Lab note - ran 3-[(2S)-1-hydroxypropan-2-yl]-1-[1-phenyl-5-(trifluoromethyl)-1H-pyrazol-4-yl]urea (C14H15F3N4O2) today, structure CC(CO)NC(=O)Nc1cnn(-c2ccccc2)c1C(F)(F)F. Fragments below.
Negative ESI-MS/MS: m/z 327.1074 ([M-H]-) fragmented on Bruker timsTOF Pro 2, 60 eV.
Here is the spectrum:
- Strong [>30%]: 159.0371
- Medium [5-30%]: 102.0341,159.0337,68.9955,68.9982,140.0394
CCS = 174.0
